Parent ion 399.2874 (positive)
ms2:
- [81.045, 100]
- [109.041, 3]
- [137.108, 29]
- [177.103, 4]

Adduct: [M+H]+
Candidate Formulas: C19H35FN6O2 (-1.1 ppm), C21H38F4O2 (-1.7 ppm), C22H34N6O (+1.8 ppm), C18H39FN2O6 (+2.3 ppm), C26H38O3 (-5.0 ppm); 29 CHNOPSFCl formulas within 10 ppm
Formula: C22H34N6O
Precursor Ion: C22H35N6O+
Smiles: O=C(c1cnn(C2CCCC2)c1C)N1CCN(Cc2cnn(C(C)(C)C)c2)CC1
Instrument: Bruker timsTOF Pro 2
Collision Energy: 40 eV
Ccs: 215.9
